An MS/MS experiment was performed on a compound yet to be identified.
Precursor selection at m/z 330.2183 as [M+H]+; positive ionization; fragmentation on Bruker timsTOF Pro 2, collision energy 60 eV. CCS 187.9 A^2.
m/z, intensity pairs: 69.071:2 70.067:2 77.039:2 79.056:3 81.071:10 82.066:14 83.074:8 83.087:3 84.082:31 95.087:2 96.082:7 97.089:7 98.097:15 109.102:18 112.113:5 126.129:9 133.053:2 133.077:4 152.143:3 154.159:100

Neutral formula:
C19H27N3O2
Substructure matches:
amide, lactam, tertiary amine, benzene ring, piperidine
What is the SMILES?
c1cccc2c1NC(=O)CN2C(=O)CN1CCCC(CC(C)C)C1
